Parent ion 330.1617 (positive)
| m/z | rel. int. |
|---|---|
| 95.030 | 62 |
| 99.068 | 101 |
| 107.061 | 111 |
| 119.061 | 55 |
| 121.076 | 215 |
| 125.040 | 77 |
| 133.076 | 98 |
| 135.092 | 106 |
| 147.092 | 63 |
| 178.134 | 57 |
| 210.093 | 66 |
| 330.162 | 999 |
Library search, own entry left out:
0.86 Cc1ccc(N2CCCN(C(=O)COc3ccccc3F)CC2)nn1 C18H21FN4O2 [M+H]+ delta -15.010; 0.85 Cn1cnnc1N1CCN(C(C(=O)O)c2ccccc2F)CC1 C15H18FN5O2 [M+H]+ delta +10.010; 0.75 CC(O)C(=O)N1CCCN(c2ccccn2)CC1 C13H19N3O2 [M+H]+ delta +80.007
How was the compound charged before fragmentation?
[M+H]+
Neutral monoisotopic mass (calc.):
329.1540
Which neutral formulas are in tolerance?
C20H24ClNO (-0.7 ppm), C18H20FN3O2 (+1.4 ppm), C8H18F3N9O2 (+2.6 ppm), C8H21F2N9OS (-4.1 ppm), C11H17F2N9O (+6.1 ppm); 39 CHNOPSFCl formulas within 10 ppm
From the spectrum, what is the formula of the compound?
C18H20FN3O2
Annotate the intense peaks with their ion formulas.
135.092 C8H11N2+, 121.076 C7H9N2+, 107.061 C6H7N2+
Can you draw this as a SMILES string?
O=C(COc1cccc(F)c1)N1CCCN(c2ccccn2)CC1
Instrument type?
Bruker timsTOF Pro 2
Collision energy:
stepped 20/40/60 eV
CCS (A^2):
166.7
